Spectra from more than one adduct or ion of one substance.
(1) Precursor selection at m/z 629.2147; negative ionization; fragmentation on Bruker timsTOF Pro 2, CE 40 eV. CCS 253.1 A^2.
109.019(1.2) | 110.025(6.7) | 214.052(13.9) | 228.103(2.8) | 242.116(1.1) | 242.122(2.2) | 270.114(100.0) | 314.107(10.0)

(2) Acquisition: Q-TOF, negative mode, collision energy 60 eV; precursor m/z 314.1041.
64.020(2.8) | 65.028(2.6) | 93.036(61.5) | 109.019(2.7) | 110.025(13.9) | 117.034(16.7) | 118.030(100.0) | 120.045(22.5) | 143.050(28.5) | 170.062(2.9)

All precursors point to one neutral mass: 315.1110 from 629.2147 as [2M-H]-, 315.1114 from 314.1041 as [M-H]-.
FORMULA: C17H17NO5
FRAGMENTS: from the [2M-H]- precursor, 270.114 C16H16NO3-; 214.052 C12H8NO3-; 110.025 C5H4NO2-
SMILES: C(=O)(O)c1ccc(C(=O)NC2CC(C)(C)Oc3ccccc32)o1
